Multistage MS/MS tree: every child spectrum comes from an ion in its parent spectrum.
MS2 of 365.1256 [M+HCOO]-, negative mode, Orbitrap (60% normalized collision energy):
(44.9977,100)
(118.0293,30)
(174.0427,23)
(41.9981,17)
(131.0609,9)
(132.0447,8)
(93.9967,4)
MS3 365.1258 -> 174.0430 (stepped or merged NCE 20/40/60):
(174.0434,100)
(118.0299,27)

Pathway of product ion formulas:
C19H17N4O4- -(C10H11N2O2)-> C9H6N2O2-
Q: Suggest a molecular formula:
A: C18H16N4O2
Q: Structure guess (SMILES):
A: Cn1c(CNC(=O)Cc2noc3ccccc23)nc2ccccc21
